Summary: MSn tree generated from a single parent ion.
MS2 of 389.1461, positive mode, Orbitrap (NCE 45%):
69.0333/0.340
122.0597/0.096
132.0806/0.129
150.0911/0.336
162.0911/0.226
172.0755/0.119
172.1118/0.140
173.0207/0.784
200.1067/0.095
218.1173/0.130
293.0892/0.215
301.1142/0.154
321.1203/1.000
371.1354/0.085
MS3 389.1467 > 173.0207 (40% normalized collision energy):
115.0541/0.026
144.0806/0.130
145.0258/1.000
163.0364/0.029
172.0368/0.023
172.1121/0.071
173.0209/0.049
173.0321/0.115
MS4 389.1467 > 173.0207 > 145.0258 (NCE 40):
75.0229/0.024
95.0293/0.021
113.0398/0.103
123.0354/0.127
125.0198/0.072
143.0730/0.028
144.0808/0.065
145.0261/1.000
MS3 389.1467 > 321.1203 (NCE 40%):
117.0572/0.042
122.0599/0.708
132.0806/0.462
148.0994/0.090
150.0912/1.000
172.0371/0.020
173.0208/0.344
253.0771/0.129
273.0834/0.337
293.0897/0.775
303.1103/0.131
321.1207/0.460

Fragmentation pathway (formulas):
C21H20F3N2O2+ -(C13H16N2O)-> C8H4F3O+ -(CO)-> C7H4F3+
C21H20F3N2O2+ -(CH5FO2)-> C20H15F2N2+
ADDUCT: [M+H]+
FORMULA: C21H19F3N2O2
SMILES: O=C(Nc1ccc2c(c1)N(C(=O)C1CC1)CCC2)c1ccc(C(F)(F)F)cc1
